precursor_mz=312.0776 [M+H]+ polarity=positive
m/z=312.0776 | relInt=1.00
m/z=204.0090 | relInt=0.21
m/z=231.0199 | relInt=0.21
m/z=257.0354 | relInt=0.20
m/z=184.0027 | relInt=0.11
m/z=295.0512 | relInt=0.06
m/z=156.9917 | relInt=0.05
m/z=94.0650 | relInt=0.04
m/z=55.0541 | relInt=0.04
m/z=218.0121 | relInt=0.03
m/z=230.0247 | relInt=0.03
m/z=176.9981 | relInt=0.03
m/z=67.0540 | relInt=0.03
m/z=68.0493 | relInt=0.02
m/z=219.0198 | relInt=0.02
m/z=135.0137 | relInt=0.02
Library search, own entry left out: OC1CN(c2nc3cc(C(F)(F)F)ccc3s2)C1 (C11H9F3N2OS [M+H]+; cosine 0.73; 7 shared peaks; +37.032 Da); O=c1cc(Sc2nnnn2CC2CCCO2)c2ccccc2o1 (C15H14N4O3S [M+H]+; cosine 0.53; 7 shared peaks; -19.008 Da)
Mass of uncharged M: 311.0704
Formula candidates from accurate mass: C14H12F3N3S (-0.3 ppm), C12H9N9S (+0.5 ppm), C9H15F5NO3P (-2.1 ppm), C10H16Cl2FN5O (-4.1 ppm), C13H11F2N3O4 (-4.6 ppm); 31 CHNOPSFCl formulas within 5 ppm
Deduce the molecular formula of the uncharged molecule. C14H12F3N3S
Annotated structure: N#CC1CCN(c2nc3ccc(C(F)(F)F)cc3s2)CC1
Instrument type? Orbitrap ID-X, MSn scans merged into one pseudo-MS2
CE: NCE 20/40/60 merged
